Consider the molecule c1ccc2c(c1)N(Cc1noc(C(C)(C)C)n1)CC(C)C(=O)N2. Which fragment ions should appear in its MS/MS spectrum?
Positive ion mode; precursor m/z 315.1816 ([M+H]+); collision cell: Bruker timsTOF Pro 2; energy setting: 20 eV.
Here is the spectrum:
strong (>30%): 189.1031 133.0764
medium (5-30%): 259.1565
weak (<5%): 315.1816 214.0989 158.0716
Ion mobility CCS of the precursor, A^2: 176.0
